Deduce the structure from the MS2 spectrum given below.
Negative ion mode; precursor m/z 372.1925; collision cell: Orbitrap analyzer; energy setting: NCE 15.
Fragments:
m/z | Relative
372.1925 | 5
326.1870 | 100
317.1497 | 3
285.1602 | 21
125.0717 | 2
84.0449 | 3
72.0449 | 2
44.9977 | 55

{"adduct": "[M+HCOO]-", "neutral_mass": "327.1947", "precursor_ion": "C20H26N3O4-", "fragments": "326.1870 C19H24N3O2-; 285.1602 C17H21N2O2-", "neutral_losses": "CH2O2 (formic acid from the adduct) to 326.1870", "formula": "C19H25N3O2", "rdbe": "9", "groups": "urea, benzene ring", "smiles": "CCc1onc(C)c1NC(=O)NCC1CCc2ccccc2CC1"}
